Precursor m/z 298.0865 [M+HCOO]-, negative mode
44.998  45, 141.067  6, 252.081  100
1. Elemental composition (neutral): C11H15N3O2S
2. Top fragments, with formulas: 252.081 C11H14N3O2S-; 141.067 C6H9N2O2-
3. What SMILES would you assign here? Cc1ncsc1CNC(=O)C1CCNC(=O)C1
4. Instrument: Orbitrap ID-X
5. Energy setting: NCE 20
